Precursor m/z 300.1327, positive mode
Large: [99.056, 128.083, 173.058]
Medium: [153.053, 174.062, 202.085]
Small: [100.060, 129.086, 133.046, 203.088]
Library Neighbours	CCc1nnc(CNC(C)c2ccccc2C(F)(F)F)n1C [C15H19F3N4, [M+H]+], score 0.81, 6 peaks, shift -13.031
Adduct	[M+H]+
Candidate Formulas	C9H22N3O6P (+2.7 ppm), C14H16F3N3O (+2.9 ppm), C8H21N5O5S (-3.1 ppm), C9H23ClN5O2P (-7.9 ppm); 32 CHNOPSFCl formulas within 10 ppm
Formula	C14H16F3N3O
Smiles	CCc1nnc(CNC(C)c2ccc(C(F)(F)F)cc2)o1
Instrument	Bruker timsTOF Pro 2
Collision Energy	20 eV
Ccs	168.4
